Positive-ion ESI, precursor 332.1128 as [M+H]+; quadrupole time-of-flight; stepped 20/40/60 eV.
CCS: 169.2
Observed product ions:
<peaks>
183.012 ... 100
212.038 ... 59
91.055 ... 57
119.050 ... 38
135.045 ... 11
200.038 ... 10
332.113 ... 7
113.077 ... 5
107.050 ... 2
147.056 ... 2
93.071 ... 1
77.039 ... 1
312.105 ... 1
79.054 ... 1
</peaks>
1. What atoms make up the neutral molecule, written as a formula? C15H19F2NO3S
2. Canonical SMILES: O=S(=O)(NCC1CCCCC1(F)F)c1cccc2c1OCC2
